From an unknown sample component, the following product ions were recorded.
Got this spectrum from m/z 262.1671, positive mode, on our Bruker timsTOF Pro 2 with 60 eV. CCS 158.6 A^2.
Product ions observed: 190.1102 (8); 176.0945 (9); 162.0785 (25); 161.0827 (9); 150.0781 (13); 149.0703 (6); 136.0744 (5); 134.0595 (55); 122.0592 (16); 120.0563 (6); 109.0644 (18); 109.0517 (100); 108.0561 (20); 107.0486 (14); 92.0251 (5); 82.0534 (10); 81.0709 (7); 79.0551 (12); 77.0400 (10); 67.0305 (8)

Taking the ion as [M+H]+, the neutral mass is 262.1671 - 1.0073 = 261.1598 Da.
Even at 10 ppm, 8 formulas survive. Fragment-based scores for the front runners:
C10H20FN5O2 -1.1 ppm, 65%
C11H24N3O2P -3.0 ppm, 62%
C13H19N5O +3.3 ppm, 100%
C12H24ClN3O -3.7 ppm, 51%
C13H19N5O accounts for the largest share of fragment intensity and is selected (+3.3 ppm, RDBE 7).
Going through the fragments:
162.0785 C7H8N5+, loss of C6H12O
150.0781 C6H8N5+, loss of C7H12O
109.0644 C7H9O+, loss of C6H11N5
79.0551 C6H7+, loss of C7H13N5O
77.0400 C6H5+, loss of C7H15N5O
Structural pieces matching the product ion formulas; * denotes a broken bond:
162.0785 *CN(*)c1cc(C)nc2ncnn12
150.0781 *N(*)c1cc(C)nc2ncnn12
Conclusion: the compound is COCC1CCCCN1c1cc(C)nc2ncnn12, formula C13H19N5O.
